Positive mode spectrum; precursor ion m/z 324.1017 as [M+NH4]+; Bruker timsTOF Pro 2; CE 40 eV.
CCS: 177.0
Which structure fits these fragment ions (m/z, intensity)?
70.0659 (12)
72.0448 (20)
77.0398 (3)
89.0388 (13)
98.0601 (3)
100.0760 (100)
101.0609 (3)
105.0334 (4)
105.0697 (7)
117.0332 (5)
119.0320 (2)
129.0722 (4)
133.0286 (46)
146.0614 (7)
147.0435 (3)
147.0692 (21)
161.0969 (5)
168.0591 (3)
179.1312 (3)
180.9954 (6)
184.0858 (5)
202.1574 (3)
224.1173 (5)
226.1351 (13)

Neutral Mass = 306.0674
Fragments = 100.0760 C5H10NO+, 89.0388 C7H5+, 70.0659 C4H8N+
Diagnostic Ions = 77.0398 = phenyl
Formula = C14H14N2O4S
Rdbe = 9
Smiles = CN(C1(C#N)CCOC1)S(=O)(=O)c1cc2ccccc2o1
Name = N-(3-cyanooxolan-3-yl)-N-methyl-1-benzofuran-2-sulfonamide
